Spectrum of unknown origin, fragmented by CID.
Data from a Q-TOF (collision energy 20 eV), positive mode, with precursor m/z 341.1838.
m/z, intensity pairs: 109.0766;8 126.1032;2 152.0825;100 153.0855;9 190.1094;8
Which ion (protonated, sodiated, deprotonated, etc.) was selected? [M+H]+. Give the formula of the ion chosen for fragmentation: C16H21N8O+. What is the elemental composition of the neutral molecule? C16H20N8O. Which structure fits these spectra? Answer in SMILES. N(C(=O)NCCCn1cccn1)C(C)c1nnnn1-c1ccccc1.
